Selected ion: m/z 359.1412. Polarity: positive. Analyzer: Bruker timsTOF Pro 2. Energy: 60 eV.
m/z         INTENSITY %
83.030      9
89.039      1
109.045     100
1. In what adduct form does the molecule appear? [M+H]+
2. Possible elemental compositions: C19H19FN2O4 (+2.9 ppm), C11H20F6N2O4 (+3.3 ppm), C11H24ClFN6O2S (-4.1 ppm), C18H27ClO3S (-8.4 ppm); 93 CHNOPSFCl formulas within 10 ppm
3. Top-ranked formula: C19H19FN2O4
4. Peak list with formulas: 109.045 C7H6F+
5. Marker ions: 109.045 = fluorobenzyl
6. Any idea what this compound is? 5-{1-[(4-fluorophenyl)methyl]pyrrolidine-2-amido}-2-hydroxybenzoic acid
7. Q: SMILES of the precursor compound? O=C(O)c1cc(NC(=O)C2CCCN2Cc2ccc(F)cc2)ccc1O
